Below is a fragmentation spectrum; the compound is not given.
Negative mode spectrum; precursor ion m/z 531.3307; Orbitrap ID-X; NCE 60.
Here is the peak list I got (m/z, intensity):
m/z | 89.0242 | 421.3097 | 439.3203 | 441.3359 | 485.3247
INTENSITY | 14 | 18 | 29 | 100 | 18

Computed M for [M+HCOO]-: 531.3307 - 44.9982 = 486.3325
Candidates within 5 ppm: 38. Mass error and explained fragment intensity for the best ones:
C23H43FN6O4 -1.0 ppm, 100%
C31H47FOS -1.4 ppm, 100%
C30H46O5 -4.2 ppm, 100%
Parsimony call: C30H46O5 (-4.2 ppm, RDBE 8) beats C23H43FN6O4, which covers the fragments equally but needs more heteroatom kinds.
My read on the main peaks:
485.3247 C30H45O5-, loss of formic acid from the adduct (CH2O2)
441.3359 C29H45O3-, loss of C2H2O4
439.3203 C29H43O3-, loss of C2H4O4
421.3097 C29H41O2-, loss of C2H6O5
Identified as C1CC2C3(C)CCC(O)C(C)(C)C3CCC2(C)C2(C(=O)O)CCC3(C(=O)O)CCC(C(=C)C)C3C12 (molecular formula C30H46O5).
Remember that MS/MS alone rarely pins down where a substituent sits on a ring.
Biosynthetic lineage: Terpenoids; Triterpenoids
What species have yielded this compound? Heteropanax fragrans
